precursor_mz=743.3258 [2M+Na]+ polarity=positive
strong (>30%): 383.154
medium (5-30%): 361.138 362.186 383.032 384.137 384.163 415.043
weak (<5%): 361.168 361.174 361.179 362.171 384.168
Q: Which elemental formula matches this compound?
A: C19H24N2O5
Q: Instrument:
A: Bruker timsTOF Pro 2
Q: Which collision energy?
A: 40 eV
Q: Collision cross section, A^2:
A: 249.3
